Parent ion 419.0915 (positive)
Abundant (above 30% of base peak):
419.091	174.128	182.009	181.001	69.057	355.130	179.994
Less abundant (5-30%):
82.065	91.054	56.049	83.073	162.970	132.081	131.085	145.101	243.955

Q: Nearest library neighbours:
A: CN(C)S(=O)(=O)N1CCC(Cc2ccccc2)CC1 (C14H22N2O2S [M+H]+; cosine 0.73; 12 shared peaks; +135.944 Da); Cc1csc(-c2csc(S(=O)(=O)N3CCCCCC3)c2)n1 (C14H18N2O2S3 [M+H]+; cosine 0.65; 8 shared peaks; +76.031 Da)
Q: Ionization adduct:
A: [M+H]+
Q: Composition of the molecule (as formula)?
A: C20H22N2O2S3
Q: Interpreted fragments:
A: 182.009 C8H8NS2+; 181.001 C8H7NS2+; 174.128 C12H16N+
Q: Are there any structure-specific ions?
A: 91.054 = benzyl/tropylium
Q: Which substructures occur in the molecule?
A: sulfonamide, benzene ring, piperidine, thiophene, thiazole
Q: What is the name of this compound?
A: 4-BENZYL-1-{[4-(4-METHYL-1,3-THIAZOL-2-YL)THIOPHEN-2-YL]SULFONYL}PIPERIDINE
Q: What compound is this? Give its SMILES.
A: c1sc(S(=O)(=O)N2CCC(Cc3ccccc3)CC2)cc1-c1nc(C)cs1
Q: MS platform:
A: Orbitrap ID-X
Q: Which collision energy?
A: 45% (normalized)
